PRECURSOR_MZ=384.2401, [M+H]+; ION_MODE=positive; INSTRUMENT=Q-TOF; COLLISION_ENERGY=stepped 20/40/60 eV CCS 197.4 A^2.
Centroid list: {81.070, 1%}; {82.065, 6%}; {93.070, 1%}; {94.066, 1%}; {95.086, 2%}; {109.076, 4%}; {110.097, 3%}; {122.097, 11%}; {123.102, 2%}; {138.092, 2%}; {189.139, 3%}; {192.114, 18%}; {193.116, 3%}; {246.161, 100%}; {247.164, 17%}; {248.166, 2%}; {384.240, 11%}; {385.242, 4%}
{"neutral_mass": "383.2321", "precursor_ion": "C21H30N5O2+", "fragments": "246.161 C14H20N3O+, 192.114 C10H14N3O+, 122.097 C8H12N+, 110.097 C7H12N+, 109.076 C6H9N2+", "formula": "C21H29N5O2", "rdbe": "10", "groups": "tertiary amine, pyrrolidine", "smiles": "C1CCC(c2noc(CN3CC4CCCC4(c4nc(CC5CC5)no4)C3)n2)C1"}
